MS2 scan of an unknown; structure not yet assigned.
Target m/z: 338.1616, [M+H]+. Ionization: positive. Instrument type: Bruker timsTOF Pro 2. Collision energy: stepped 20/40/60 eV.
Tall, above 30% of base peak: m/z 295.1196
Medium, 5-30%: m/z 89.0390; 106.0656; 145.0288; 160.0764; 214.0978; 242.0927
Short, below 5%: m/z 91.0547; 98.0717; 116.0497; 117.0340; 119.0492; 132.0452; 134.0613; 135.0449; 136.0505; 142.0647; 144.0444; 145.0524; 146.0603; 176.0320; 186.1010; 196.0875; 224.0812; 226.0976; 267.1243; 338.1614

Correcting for [M+H]+, the parent compound comes out at 338.1616 - 1.0073 = 337.1543 Da.
At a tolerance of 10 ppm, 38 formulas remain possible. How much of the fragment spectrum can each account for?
C9H21FN9O2P +1.0 ppm, 95%
C18H19N5O2 +1.3 ppm, 100%
C13H20ClN9 +3.9 ppm, 99%
C11H24FN7S2 +7.3 ppm, 92%
C16H18F3N5 +8.6 ppm, 94%
Assigned: C18H19N5O2; ppm error +1.3; rings + double bonds 12.
Which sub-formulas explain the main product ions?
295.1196 C16H15N4O2+, loss of C2H5N
242.0927 C13H12N3O2+, loss of C5H8N2
214.0978 C12H12N3O+, loss of C6H8N2O
160.0764 C10H10NO+, loss of C8H10N4O
145.0288 C9H5O2+, loss of C9H15N5
106.0656 C7H8N+, loss of C11H12N4O2
89.0390 C7H5+, loss of C11H15N5O2
Bond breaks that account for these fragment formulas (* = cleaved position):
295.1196 *Cn1nc(NC(=O)C2CN(C)C(=O)c3ccccc32)cc1C
160.0764 *C1CN(C)C(=O)c2ccccc21
Compound: N-[1-(2-cyanoethyl)-5-methyl-1H-pyrazol-3-yl]-2-methyl-1-oxo-1,2,3,4-tetrahydroisoquinoline-4-carboxamide. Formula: C18H19N5O2. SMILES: Cc1cc(NC(=O)C2CN(C)C(=O)c3ccccc32)nn1CCC#N.
